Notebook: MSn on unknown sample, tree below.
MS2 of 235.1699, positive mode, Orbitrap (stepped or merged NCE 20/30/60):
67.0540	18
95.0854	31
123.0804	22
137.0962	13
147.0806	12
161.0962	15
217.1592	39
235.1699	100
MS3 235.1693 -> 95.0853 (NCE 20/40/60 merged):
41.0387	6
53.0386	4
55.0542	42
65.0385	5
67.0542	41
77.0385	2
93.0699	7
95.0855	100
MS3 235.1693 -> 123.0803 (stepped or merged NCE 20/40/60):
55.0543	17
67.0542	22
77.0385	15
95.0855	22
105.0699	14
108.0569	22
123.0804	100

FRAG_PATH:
C15H23O2+ -(C8H12O2)-> C7H11+
C15H23O2+ -(C7H12O)-> C8H11O+
ADDUCT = [M+H]+
FORMULA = C15H22O2
CLASS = Prenol lipids / Sesquiterpenoids
SMILES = CC1CCC2C(C(=O)O)=CC3CC(C)(C)CC132
NAME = (1s,3as,5ar,8as)-1,7,7-Trimethyl-1,2,3,3a,5a,6,7,8-Octahydrocyclopenta[c]pentalene-4-Carboxylic Acid
